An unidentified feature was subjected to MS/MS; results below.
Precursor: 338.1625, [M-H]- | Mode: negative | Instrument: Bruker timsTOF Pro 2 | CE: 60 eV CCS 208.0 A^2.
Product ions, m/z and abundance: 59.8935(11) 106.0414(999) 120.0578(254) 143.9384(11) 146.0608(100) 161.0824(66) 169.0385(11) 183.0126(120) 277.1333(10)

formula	C18H21N5O2
groups	amide, methoxy, primary amine, benzene ring, pyridine, pyrazole
smiles	COc1cccc(CC(N)C(=O)Nc2cnc3c(c2)c(C)nn3C)c1
